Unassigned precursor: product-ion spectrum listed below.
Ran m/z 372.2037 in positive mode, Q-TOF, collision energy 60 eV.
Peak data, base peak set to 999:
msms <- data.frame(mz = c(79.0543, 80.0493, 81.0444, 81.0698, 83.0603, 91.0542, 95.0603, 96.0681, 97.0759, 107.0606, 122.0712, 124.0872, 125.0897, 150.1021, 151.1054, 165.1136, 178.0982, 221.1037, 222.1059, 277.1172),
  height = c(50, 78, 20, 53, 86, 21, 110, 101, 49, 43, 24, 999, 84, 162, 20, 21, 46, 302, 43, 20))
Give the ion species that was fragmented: [M+H]+. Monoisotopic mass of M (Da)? 371.1957. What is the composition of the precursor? C19H26N5O3+. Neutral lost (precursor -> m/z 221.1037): C9H13NO. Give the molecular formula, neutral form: C19H25N5O3. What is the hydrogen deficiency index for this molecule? 10. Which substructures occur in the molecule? lactam, imide, urea, pyrrolidine, pyrazole. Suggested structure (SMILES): Cc1cc(N2CCC(N3C(=O)C4CC5CCCCC5N4C3=O)C2=O)n(C)n1.
